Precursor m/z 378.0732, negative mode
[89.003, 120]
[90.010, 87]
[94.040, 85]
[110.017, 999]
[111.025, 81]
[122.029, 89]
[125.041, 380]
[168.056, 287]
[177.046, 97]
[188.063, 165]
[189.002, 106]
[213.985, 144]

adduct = [M-H]-
formula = C17H15F2N3O3S
groups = methoxy; sulfonamide; benzene ring; pyrazole; aryl fluoride
smiles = COc1cc(S(=O)(=O)Nc2ccnn2Cc2ccccc2F)ccc1F
instrument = Bruker timsTOF Pro 2
collision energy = 60 eV
ccs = 177.9
